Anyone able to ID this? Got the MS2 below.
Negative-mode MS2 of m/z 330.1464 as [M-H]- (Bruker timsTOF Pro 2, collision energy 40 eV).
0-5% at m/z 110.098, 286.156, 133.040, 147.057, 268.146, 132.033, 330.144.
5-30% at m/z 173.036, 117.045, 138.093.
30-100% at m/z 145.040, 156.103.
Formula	C17H21N3O4
Smiles	O=C(O)CCC1CCCCN1C(=O)Cn1c(=O)[nH]c2ccccc21
